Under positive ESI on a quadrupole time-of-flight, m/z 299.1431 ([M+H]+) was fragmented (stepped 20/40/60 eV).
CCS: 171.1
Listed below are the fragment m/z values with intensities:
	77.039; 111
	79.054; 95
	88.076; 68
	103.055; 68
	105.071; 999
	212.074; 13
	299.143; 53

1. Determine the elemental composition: C14H22N2O3S
2. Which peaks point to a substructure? 77.039 = phenyl
3. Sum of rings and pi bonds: 5
4. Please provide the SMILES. Cc1ccccc1CNCCS(=O)(=O)N1CCOCC1
